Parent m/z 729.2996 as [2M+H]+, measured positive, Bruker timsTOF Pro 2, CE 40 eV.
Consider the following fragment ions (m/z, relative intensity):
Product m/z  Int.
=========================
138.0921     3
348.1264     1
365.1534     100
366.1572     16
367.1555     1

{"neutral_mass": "364.1457", "formula": "C18H24N2O4S", "precursor_ion": "C36H49N4O8S2+", "smiles": "CCS(=O)(=O)c1cccc(CC(=O)NC2CCC(=O)NC23CCC3)c1"}
